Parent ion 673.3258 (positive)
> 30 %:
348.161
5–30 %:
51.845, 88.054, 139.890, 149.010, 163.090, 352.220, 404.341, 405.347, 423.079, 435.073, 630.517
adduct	[2M+Na]+
formula	C20H23NO3
groups	ester, amide, methoxy, benzene ring
smiles	COC(=O)c1ccc(CN(C)C(=O)C(C)(C)c2ccccc2)cc1
instrument	Bruker timsTOF Pro 2
collision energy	40 eV
ccs	242.3
